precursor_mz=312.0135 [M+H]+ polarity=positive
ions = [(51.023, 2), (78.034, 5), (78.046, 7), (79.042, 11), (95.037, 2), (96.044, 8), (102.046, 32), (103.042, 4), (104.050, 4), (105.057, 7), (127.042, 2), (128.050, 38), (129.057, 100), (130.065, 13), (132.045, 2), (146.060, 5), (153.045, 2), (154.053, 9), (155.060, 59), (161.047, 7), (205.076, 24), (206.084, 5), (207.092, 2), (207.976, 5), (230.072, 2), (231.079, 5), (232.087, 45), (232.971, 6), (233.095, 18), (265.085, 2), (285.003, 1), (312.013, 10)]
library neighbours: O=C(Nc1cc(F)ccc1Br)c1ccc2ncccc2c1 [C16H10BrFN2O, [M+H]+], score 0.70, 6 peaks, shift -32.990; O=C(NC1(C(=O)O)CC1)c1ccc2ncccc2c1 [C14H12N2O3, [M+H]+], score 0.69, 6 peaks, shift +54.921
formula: C15H10BrN3
precursor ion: C15H11BrN3+
fragments: 233.095 C15H11N3+; 232.087 C15H10N3+; 155.060 C10H7N2+
groups: pyridine; aryl bromide
smiles: Brc1cc(-c2ccccn2)nc(-c2ccccn2)c1
name: 4'-Bromo-2,2':6',2''-terpyridine
instrument: Orbitrap ID-X
collision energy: NCE 75%
